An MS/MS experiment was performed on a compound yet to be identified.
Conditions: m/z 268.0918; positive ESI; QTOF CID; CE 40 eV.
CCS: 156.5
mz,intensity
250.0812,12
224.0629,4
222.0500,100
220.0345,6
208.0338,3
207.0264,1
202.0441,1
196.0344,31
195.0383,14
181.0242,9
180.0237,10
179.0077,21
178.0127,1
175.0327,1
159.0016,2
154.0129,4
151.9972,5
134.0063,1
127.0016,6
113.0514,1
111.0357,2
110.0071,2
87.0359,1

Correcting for [M+H]+, the parent compound comes out at 268.0918 - 1.0073 = 267.0845 Da.
With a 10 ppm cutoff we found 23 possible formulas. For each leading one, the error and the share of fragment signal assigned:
C12H14FN3OS +1.4 ppm, 98%
C10H16F2NO3P +3.5 ppm, 82%
C9H12F3N3O3 +5.4 ppm, 86%
C7H17N5O2S2 +8.1 ppm, 87%
Selected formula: C12H14FN3OS (error +1.4 ppm, RDBE 7).
Here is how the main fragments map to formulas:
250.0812 C12H13FN3S+, loss of water (H2O)
222.0500 C10H9FN3S+, loss of C2H6O
196.0344 C8H7FN3S+, loss of C4H8O
181.0242 C8H6FN2S+, loss of C4H9NO
179.0077 C8H4FN2S+, loss of C4H11NO
Which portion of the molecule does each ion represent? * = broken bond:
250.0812 *CCN(CC)c1ncc(F)c(-c2ccsc2)n1
222.0500 *N(CC)c1ncc(F)c(-c2ccsc2)n1
196.0344 *N(*)c1ncc(F)c(-c2ccsc2)n1
181.0242 *c1ncc(F)c(-c2ccsc2)n1
Record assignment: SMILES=n1cc(F)c(-c2ccsc2)nc1N(CC)CCO; formula=C12H14FN3OS
